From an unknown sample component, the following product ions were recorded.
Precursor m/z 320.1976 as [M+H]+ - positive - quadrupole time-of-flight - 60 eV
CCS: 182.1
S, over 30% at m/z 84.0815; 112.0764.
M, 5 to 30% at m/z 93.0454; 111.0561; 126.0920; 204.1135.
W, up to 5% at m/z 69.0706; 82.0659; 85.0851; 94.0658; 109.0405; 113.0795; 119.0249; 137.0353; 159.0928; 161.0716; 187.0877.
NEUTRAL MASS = 319.1896
PRECURSOR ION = C17H26N3O3+
FRAGMENTS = 126.0920 C7H12NO+, 112.0764 C6H10NO+, 111.0561 C5H7N2O+, 93.0454 C5H5N2+, 84.0815 C5H10N+
DIAGNOSTIC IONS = 84.0815 = tetrahydropyridinium (piperidine type)
FORMULA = C17H25N3O3
RDBE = 7
GROUPS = amide, pyridine, piperidine
SMILES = CC(=O)N1CCCC(C(=O)Nc2ccc(OCC(C)C)nc2)C1
